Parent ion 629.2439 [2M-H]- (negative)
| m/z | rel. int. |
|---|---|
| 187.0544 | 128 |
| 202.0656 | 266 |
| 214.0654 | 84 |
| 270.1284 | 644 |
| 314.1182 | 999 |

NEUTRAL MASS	315.1253
FORMULA	C13H21N3O4S
FRAGMENTS	314.1182 C13H20N3O4S-, 270.1284 C12H20N3O2S-, 214.0654 C8H12N3O2S-, 202.0656 C7H12N3O2S-, 187.0544 C7H11N2O2S-
RDBE	5
SMILES	CC(C)Cn1cnc(S(=O)(=O)N2CCC(C(=O)O)CC2)c1
INSTRUMENT	Bruker timsTOF Pro 2
COLLISION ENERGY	60 eV
CCS	235.2
